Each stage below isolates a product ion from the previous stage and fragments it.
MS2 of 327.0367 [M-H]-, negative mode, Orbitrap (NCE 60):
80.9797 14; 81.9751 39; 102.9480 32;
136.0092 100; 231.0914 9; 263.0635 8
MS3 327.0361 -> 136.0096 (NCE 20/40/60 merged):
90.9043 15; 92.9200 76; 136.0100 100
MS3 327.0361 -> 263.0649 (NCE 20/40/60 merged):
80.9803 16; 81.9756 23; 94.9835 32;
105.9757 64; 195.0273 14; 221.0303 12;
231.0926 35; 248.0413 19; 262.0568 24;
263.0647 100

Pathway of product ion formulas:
C17H12ClN2OS- -(C11H8ClO)-> C6H4N2S-
C17H12ClN2OS- -(CHClO)-> C16H11N2S-
Formula	C17H13ClN2OS
Smiles	CC(=NNC(=O)c1cccc2ccccc12)c1ccc(Cl)s1
Name	N'-[1-(5-chloro-2-thienyl)ethylidene]-1-naphthohydrazide
